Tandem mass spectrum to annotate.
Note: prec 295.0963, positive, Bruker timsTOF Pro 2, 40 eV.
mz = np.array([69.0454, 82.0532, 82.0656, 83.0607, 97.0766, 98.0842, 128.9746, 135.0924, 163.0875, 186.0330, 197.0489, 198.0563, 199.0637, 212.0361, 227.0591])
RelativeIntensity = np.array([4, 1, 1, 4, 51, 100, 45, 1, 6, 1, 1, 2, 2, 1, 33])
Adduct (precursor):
[M+H]+
Monoisotopic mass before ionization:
294.0884
What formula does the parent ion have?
C13H16ClN4O2+
Molecular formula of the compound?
C13H15ClN4O2
Translate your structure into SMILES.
CN1CCN(C(=O)c2ccc(Cl)o2)CC1c1ncc[nH]1
